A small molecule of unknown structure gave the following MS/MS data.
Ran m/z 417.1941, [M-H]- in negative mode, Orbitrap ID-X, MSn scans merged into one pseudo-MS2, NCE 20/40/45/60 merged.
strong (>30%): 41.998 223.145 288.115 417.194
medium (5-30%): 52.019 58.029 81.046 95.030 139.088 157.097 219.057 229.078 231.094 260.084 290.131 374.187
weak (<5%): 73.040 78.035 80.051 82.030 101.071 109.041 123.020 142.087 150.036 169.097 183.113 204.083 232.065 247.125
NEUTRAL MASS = 418.2016
PRECURSOR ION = C21H26FN4O4-
FRAGMENTS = 288.115 C15H15FN3O2-; 223.145 C12H19N2O2-; 41.998 CNO-
DIAGNOSTIC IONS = 41.998 = cyanate
FORMULA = C21H27FN4O4
RDBE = 10
GROUPS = amide; imide; tertiary amine; urea; benzene ring; piperidine; aryl fluoride
SMILES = O=C(CN1CCC2(CC1)NC(=O)N(Cc1ccc(F)cc1)C2=O)NCC1CCCO1
